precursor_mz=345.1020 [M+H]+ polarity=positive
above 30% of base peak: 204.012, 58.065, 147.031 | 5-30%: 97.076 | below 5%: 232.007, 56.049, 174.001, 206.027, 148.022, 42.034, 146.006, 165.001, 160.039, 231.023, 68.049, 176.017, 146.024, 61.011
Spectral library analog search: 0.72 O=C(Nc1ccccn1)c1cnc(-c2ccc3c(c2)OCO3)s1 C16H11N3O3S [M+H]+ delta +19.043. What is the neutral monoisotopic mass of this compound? 344.0943. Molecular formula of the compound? C16H16N4O3S. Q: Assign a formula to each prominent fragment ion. 204.012 C10H6NO2S+, 174.001 C9H4NOS+, 58.065 C3H8N+, 56.049 C3H6N+. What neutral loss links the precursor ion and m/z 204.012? C6H11N3O. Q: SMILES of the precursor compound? CNC(C)Cc1noc(-c2cnc(-c3ccc4c(c3)OCO4)s2)n1. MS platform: Orbitrap ID-X. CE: 60% (normalized).
